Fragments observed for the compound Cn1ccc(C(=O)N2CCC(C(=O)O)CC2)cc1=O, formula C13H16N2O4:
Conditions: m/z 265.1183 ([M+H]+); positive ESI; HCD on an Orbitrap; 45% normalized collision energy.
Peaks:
(67.0175 51) = C4H3O+
(80.0491 347) = C5H6N+
(82.0648 74) = C5H8N+
(84.0440 46) = C4H6NO+
(96.0439 52) = C5H6NO+
(108.0440 100) = C6H6NO+
(110.0596 227) = C6H8NO+
(125.0149 91)
(126.0544 184) = C6H8NO2+
(136.0389 1000) = C7H6NO2+
(138.0546 97) = C7H8NO2+
(177.0655 87) = C9H9N2O2+
(219.1126 41) = C12H15N2O2+
(265.1175 63) = C13H17N2O4+
